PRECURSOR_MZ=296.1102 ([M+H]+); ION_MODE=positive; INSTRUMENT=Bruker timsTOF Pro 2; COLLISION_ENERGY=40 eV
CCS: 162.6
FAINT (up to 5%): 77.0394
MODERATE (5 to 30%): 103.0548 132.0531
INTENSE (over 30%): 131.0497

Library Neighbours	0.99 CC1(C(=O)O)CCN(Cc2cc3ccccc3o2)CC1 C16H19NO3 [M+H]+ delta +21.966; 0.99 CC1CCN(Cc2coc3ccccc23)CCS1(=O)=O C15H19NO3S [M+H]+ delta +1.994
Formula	C15H15F2NO3
Fragments	131.0497 C9H7O+; 103.0548 C5H8FO+; 77.0394 C3H6FO+
Smiles	C1CC(C(=O)O)C(F)(F)CN1Cc1coc2ccccc12
